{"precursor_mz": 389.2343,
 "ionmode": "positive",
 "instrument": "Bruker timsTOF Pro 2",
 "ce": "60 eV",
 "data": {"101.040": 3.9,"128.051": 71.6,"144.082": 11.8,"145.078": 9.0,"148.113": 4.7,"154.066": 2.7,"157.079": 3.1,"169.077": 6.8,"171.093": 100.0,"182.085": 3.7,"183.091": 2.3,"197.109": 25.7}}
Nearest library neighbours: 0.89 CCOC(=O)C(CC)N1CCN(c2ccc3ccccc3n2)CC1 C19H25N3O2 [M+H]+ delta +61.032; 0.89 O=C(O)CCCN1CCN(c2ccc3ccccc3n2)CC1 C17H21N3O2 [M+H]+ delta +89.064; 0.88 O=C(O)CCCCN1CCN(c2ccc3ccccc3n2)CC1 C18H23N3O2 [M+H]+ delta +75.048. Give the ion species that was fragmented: [M+H]+. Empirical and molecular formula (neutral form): C24H28N4O. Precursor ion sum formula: C24H29N4O+. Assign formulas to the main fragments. 197.109 C13H13N2+, 171.093 C11H11N2+, 128.051 C9H6N+. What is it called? 2-[4-(quinolin-2-yl)piperazin-1-yl]-N-(2,4,6-trimethylphenyl)acetamide. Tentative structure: Cc1cc(C)c(NC(=O)CN2CCN(c3ccc4ccccc4n3)CC2)c(C)c1.
